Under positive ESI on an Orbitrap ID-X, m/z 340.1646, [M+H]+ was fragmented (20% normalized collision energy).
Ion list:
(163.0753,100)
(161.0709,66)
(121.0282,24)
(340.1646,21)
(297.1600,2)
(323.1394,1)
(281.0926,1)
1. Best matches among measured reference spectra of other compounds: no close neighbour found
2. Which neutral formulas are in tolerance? C14H21F4N3O2 (+1.0 ppm), C19H24ClF2N (+2.3 ppm), C11H22F5N3O3 (-2.4 ppm), C19H21N3O3 (-2.9 ppm); 22 CHNOPSFCl formulas within 5 ppm
3. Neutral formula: C19H21N3O3
4. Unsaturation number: 11
5. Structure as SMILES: CC(C)Oc1ccc(C(=O)NCc2cc(-c3ccco3)n(C)n2)cc1
